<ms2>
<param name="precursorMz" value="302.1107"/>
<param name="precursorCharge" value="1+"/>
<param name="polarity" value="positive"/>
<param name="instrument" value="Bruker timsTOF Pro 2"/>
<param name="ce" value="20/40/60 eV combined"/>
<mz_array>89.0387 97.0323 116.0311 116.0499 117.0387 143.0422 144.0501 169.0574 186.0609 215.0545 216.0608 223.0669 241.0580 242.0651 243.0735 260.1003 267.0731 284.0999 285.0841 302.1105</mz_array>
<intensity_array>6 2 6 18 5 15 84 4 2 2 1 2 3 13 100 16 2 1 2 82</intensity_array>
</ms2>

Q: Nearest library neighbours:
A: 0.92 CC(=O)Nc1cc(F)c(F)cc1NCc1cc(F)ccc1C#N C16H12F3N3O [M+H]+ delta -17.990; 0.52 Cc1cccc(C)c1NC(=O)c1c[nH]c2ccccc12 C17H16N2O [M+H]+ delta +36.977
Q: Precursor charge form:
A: [M+H]+
Q: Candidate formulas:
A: C8H15ClF3N7 (+1.6 ppm), C16H13F2N3O (+2.5 ppm), C14H18F2NO2P (-3.0 ppm); 38 CHNOPSFCl formulas within 10 ppm
Q: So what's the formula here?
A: C16H13F2N3O
Q: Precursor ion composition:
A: C16H14F2N3O+
Q: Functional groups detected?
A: amide, aniline nitrogen, nitrile, benzene ring, aryl fluoride
Q: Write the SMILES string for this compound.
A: CC(=O)Nc1cc(F)c(F)cc1NCc1ccccc1C#N
